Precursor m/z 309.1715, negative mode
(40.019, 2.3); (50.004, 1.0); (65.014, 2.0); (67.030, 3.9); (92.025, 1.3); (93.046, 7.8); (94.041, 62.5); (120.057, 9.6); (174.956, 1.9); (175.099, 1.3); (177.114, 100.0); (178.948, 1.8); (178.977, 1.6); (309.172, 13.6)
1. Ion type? [M-H]-
2. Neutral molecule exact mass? 310.1794
3. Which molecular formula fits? C18H22N4O
4. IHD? 10
5. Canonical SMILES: O=C(CCc1ccccc1)N1CCC(Nc2ccncn2)CC1
6. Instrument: Orbitrap ID-X, MSn scans merged into one pseudo-MS2
7. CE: NCE 20/30/40/60 merged
